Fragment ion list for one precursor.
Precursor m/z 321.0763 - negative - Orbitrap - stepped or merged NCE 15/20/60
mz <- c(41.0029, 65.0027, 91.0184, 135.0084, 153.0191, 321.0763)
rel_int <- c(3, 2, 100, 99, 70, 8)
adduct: [M-H]-
formula: C19H14O5
smiles: O=C(COC(=O)c1ccc(O)cc1O)c1ccc2ccccc2c1
